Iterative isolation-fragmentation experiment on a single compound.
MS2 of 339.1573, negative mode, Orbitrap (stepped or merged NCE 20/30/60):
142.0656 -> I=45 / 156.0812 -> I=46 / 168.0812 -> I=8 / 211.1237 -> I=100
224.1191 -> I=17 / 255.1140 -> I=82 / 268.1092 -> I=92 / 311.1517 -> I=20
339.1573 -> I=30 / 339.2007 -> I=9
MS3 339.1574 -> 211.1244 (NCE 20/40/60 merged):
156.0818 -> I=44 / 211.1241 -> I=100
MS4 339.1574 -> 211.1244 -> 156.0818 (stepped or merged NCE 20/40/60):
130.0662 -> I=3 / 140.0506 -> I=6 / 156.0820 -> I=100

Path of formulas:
C17H19N6O2- -(C3H4N4O2)-> C14H15N2- -(C3H5N)-> C11H10N-
Precursor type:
[M-H]-
What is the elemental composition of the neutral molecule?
C17H20N6O2
Structure, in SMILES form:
Cn1nnc(CN2CCC(c3c[nH]c4ccc(C(=O)O)cc34)CC2)n1
